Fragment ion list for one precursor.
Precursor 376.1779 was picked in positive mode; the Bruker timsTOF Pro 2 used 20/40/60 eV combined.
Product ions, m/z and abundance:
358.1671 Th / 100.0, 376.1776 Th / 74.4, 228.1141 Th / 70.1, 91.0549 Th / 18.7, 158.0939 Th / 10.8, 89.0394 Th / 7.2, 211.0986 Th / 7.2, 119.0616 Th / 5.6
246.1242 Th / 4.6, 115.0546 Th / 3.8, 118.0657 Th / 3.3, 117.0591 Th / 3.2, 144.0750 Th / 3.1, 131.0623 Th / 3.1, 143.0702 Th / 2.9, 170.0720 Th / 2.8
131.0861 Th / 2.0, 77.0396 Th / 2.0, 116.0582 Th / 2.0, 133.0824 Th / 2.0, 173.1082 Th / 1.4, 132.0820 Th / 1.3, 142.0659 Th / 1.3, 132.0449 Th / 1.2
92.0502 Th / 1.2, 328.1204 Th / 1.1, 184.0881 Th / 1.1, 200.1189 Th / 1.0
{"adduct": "[M+H]+", "neutral_mass": "375.1695", "precursor_ion": "C21H22N5O2+", "fragments": "358.1671 C21H20N5O+; 228.1141 C13H14N3O+; 211.0986 C12H11N4+; 119.0616 C7H7N2+; 118.0657 C8H8N+; 117.0591 C8H7N+; 91.0549 C7H7+; 89.0394 C7H5+", "neutral_losses": "H2O (water) to 358.1671", "diagnostic_ions": "91.0549 = benzyl/tropylium, 77.0396 = phenyl", "formula": "C21H21N5O2", "rdbe": "14", "groups": "amide, lactam, benzene ring", "smiles": "Cc1nc(C(=O)Nc2cccc3c2C(=O)NC3)nn1-c1ccccc1C(C)C"}
